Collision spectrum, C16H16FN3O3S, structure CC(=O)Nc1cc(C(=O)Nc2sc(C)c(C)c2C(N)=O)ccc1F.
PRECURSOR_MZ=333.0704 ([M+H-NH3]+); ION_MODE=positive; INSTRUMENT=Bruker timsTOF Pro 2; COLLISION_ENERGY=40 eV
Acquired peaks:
mz;Rel. Int.
180.0460;1.00
160.0396;0.04
152.0510;0.13
139.0191;0.03
138.0352;0.25
132.0441;0.02
110.0404;0.26
90.0342;0.02
